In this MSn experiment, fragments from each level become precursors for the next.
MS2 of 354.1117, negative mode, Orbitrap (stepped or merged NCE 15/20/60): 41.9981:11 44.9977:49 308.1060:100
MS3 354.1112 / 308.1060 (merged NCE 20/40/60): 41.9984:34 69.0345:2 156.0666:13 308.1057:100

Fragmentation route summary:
C17H21ClNO5-, minus CH2O2 gives C16H19ClNO3-
1. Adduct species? [M+HCOO]-
2. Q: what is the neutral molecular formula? C16H20ClNO3
3. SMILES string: O=C(NCC1(O)CCOCC1)C1(c2ccc(Cl)cc2)CC1
